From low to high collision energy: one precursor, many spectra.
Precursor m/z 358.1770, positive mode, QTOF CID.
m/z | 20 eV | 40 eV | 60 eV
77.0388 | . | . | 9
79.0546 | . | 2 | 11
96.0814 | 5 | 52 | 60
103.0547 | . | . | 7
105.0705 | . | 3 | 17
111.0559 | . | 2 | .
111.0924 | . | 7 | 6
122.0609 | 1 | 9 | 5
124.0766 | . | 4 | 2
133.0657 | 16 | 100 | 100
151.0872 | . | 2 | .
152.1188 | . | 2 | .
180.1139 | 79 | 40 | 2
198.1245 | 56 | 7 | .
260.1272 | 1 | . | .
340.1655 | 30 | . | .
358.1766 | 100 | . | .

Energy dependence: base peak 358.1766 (C19H24N3O4+) at low CE -> 133.0657 (C9H9O+) at high CE.
adduct: [M+H]+
fragments: 340.1655 C19H22N3O3+; 198.1245 C9H16N3O2+; 180.1139 C9H14N3O+; 133.0657 C9H9O+; 105.0705 C8H9+; 96.0814 C6H10N+; 79.0546 C6H7+
formula: C19H23N3O4
smiles: c1(CC2(O)CCCN(C(=O)Cc3ccc4c(c3)CCO4)C2)nc(C)no1
